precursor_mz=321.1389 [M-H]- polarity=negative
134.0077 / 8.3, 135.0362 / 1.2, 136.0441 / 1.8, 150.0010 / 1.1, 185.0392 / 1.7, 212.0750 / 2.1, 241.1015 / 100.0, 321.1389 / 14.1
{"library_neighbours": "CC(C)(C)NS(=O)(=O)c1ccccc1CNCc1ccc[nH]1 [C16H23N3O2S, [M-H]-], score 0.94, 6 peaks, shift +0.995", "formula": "C15H22N4O2S", "fragments": "241.1015 C11H17N2O2S-; 134.0077 C7H4NS-", "smiles": "CC(C)(C)NS(=O)(=O)c1ccccc1CNCc1ncc[nH]1", "instrument": "Bruker timsTOF Pro 2", "collision_energy": "20/40/60 eV combined", "ccs": "168.5"}
